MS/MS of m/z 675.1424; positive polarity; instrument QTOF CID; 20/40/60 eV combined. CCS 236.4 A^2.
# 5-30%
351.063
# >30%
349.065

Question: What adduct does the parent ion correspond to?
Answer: [2M+Na]+
Question: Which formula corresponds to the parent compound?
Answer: C14H18N2O3S2
Question: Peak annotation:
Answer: 349.065 C14H18N2NaO3S2+
